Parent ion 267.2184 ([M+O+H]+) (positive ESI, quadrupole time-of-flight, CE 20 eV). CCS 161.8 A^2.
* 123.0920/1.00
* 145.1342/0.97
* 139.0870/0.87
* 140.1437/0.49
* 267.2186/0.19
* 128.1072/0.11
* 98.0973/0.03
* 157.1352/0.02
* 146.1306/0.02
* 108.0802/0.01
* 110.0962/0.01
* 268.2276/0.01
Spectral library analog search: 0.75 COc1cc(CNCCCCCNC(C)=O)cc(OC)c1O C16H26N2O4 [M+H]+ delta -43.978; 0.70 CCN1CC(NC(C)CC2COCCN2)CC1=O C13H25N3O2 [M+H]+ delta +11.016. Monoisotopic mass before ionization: 250.2157. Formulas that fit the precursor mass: C14H26N4 (+1.8 ppm), C11H27FN4O (-2.7 ppm). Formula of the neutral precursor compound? C14H26N4. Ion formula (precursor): C14H27N4O+. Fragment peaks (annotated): 123.0920 C7H11N2+; 98.0973 C6H12N+. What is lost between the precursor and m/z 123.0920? C7H16N2O. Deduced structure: C(C)N1CCC(CNCc2c(C)nn(C)c2C)C1. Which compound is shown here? [(1-ethylpyrrolidin-3-yl)methyl][(1,3,5-trimethyl-1H-pyrazol-4-yl)methyl]amine.
